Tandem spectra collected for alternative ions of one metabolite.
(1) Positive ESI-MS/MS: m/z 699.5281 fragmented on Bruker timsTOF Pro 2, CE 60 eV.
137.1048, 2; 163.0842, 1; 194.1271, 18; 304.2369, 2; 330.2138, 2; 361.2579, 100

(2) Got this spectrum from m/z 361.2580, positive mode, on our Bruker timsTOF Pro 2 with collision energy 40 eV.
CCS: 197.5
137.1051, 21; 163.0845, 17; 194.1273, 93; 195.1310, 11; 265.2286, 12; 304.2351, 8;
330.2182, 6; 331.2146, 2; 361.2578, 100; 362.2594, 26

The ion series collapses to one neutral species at 338.2694 from 699.5281 as [2M+Na]+; 338.2688 from 361.2580 as [M+Na]+.
Q: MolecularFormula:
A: C18H34N4O2
Q: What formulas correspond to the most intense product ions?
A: from the [M+Na]+ precursor, 304.2351 C16H31N3NaO+, 265.2286 C16H29N2O+, 194.1273 C8H17N3NaO+, 163.0845 C7H12N2NaO+, 137.1051 C6H14N2Na+
Q: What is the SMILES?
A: CCC1CCCCC1CNC(=O)N1CCCCC1CNC(=O)NC
Q: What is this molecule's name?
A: N-[(2-ethylcyclohexyl)methyl]-2-{[(methylcarbamoyl)amino]methyl}piperidine-1-carboxamide
